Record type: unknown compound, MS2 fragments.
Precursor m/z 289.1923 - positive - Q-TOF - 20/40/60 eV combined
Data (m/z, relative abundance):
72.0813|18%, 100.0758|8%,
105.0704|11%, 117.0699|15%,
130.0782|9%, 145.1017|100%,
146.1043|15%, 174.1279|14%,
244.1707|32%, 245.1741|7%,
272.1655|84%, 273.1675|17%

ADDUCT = [M+H]+
FORMULA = C17H24N2O2
SMILES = CC(C)(CNC(=O)Cc1ccc2c(c1)CCCC2)C(N)=O
NAME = 2,2-dimethyl-3-[2-(5,6,7,8-tetrahydronaphthalen-2-yl)acetamido]propanamide
